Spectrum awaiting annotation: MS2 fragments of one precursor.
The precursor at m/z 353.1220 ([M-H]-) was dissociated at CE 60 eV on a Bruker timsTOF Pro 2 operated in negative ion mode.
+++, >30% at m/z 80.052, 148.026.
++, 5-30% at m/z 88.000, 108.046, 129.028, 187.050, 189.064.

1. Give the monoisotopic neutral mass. 354.1304
2. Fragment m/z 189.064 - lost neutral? C8H8N2O2
3. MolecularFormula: C16H17F3N4O2
4. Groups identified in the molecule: amide; pyridine; imidazole; trifluoromethyl
5. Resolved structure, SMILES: Cn1ccc(C(=O)NCC2CCc3nc(C(F)(F)F)cn3C2)cc1=O
